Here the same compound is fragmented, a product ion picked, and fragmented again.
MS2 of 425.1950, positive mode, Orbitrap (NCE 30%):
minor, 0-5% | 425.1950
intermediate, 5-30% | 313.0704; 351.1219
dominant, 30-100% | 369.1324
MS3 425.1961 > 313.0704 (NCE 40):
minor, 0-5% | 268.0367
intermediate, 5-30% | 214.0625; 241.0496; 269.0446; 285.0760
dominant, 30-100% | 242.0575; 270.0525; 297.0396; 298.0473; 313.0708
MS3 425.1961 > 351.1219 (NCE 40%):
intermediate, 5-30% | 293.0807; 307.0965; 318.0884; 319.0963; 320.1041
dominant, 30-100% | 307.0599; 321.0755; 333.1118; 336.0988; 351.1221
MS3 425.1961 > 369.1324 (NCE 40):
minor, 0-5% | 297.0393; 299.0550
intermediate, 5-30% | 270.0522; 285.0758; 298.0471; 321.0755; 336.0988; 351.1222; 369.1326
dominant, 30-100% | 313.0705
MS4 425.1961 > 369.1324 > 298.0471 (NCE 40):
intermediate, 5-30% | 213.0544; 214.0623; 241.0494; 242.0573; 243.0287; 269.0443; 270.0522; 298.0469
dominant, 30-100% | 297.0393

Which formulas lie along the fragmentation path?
C25H29O6+ -(C8H16)-> C17H13O6+
C25H29O6+ -(C4H10O)-> C21H19O5+
C25H29O6+ -(C4H8)-> C21H21O6+ -(C5H11)-> C16H10O6+
{"adduct": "[M+H]+", "formula": "C25H28O6", "np_class": "Shikimates and Phenylpropanoids / Xanthones", "smiles": "COc1cc2oc3cc(O)c(CC=C(C)C)c(O)c3c(=O)c2c(CC=C(C)C)c1OC", "name": "Cowaxanthone B"}
